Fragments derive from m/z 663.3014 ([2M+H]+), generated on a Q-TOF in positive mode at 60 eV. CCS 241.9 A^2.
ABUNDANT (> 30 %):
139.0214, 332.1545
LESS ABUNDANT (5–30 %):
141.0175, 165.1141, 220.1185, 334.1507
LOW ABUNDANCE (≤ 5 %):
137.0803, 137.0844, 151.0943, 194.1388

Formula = C16H21N5OS
Fragments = 332.1545 C16H22N5OS+; 165.1141 C8H13N4+; 139.0214 C7H7OS+
Groups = amide; tertiary amine; thiophene
Smiles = n1nc2n(c1C)CCN(C1CN(C(=O)c3sccc3CC)C1)C2
